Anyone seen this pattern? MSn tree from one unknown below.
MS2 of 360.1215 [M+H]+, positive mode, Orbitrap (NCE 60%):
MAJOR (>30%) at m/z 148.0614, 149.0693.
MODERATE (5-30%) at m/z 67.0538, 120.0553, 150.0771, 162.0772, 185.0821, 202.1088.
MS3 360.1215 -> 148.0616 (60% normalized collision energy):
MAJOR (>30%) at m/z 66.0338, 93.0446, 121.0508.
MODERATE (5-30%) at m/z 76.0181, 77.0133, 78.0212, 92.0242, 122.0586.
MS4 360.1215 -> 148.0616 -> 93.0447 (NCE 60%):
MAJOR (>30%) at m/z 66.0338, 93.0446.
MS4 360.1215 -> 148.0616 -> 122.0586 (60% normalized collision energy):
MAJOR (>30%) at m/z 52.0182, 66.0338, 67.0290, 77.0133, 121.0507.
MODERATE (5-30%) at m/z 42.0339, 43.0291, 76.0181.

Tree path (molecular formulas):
C17H19ClN5O2+ -(C11H13ClO2)-> C6H6N5+ -(CHN3)-> C5H5N2+
C17H19ClN5O2+ -(C11H13ClO2)-> C6H6N5+ -(CN)-> C5H6N4+
1. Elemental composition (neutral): C17H18ClN5O2
2. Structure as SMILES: Nc1ncnc2c1c(COc1cccc(Cl)c1)nn2C1CCOCC1
